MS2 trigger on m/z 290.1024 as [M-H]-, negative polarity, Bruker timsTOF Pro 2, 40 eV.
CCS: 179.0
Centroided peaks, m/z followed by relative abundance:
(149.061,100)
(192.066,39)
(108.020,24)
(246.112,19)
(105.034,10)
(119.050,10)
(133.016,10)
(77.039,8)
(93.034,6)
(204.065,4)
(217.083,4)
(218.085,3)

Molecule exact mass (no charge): 291.1107. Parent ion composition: C15H16NO5-. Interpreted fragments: 192.066 C10H10NO3-; 149.061 C9H9O2-; 108.020 C6H4O2-. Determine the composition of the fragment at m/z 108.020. C6H4O2-. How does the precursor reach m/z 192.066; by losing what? C5H6O2. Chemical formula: C15H17NO5. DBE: 8. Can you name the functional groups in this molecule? carboxylic acid; amide; benzene ring; pyrrolidine. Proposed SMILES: C1CC(C(=O)O)CN1C(=O)c1ccc2c(c1)OCCCO2.
